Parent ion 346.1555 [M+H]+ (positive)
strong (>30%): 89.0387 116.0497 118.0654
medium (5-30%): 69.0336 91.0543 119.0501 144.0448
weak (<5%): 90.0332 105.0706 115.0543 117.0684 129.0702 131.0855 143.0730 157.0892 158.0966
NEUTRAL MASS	345.1477
FORMULA	C21H19N3O2
FRAGMENTS	118.0654 C8H8N+, 116.0497 C8H6N+, 89.0387 C7H5+
GROUPS	amide; nitrile; benzene ring
SMILES	Cc1ccc(-c2nc(CCNC(=O)c3cc(C#N)ccc3C)co2)cc1
INSTRUMENT	Bruker timsTOF Pro 2
COLLISION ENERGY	60 eV
CCS	189.6
